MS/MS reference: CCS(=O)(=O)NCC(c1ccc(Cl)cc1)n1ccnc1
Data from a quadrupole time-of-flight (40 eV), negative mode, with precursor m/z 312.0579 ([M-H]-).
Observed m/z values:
m/z,intensità
111.000,87
155.061,25
191.038,100
CCS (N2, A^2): 241.3
